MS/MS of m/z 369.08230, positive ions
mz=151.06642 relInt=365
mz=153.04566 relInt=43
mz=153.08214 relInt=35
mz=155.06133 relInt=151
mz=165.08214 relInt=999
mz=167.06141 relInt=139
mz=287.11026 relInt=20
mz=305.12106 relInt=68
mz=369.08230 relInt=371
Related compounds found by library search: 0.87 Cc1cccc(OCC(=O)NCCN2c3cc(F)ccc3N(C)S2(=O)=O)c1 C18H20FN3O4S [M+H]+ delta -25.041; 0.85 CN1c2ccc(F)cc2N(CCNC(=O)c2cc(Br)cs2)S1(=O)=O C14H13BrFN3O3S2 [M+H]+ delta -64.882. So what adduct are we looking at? [M+H]+. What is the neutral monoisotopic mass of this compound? 368.0755. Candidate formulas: C15H14F2N4O3S (-1.2 ppm), C9H19ClF2N4O5S (+4.8 ppm), C15H11F3N4O4 (+4.8 ppm); 79 CHNOPSFCl formulas within 5 ppm. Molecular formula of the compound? C15H14F2N4O3S. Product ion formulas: 305.12106 C15H15F2N4O+; 167.06141 C8H8FN2O+; 165.08214 C9H10FN2+; 155.06133 C7H8FN2O+; 151.06642 C8H8FN2+. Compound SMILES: CN1c2ccc(F)cc2N(CCNC(=O)c2ccncc2F)S1(=O)=O. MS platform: Orbitrap ID-X. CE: NCE 20.
